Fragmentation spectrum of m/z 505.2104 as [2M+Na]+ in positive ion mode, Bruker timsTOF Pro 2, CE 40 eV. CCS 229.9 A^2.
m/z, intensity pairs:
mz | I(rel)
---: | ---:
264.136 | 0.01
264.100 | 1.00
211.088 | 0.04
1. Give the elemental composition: C15H15NO2
